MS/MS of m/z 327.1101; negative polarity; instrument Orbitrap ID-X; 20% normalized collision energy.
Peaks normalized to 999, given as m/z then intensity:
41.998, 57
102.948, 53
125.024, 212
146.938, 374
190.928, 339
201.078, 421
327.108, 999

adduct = [M-H]-
formula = C16H16N4O4
diagnostic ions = 41.998 = cyanate
groups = amide; methoxy; pyridine
smiles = COc1coc(C(=O)NCCCc2nnc3ccccn23)cc1=O
